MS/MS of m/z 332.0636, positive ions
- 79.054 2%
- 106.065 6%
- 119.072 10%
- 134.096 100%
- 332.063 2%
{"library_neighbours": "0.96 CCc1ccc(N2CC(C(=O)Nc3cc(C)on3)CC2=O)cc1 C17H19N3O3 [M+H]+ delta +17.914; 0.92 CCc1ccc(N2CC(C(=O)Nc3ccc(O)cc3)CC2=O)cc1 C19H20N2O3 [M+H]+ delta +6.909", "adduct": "[M+H]+", "formula": "C17H18BrNO", "precursor_ion": "C17H19BrNO+", "class": "Organic oxygen compounds > Organooxygen compounds > Carbonyl compounds", "groups": "ketone, aniline nitrogen, benzene ring, aryl bromide", "smiles": "CCc1ccc(NCCC(=O)c2ccc(Br)cc2)cc1", "instrument": "Orbitrap ID-X", "collision_energy": "NCE 15/20/60 merged"}
